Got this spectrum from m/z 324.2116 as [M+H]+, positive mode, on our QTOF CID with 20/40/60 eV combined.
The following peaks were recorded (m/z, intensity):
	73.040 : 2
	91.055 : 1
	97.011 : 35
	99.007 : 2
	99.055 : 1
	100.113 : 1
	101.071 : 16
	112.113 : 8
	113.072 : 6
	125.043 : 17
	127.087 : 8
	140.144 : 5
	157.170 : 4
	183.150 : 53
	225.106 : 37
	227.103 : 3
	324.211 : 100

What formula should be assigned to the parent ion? C17H30N3OS+
Base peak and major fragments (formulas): 225.106 C11H17N2OS+; 183.150 C10H19N2O+; 127.087 C6H11N2O+; 125.043 C7H9S+; 113.072 C5H9N2O+; 112.113 C7H14N+; 101.071 C4H9N2O+; 97.011 C5H5S+
Formula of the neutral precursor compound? C17H29N3OS
Rings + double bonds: 5
Connectivity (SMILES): CC(Cc1ccsc1)NC(=O)NCCCN1CCCCC1C
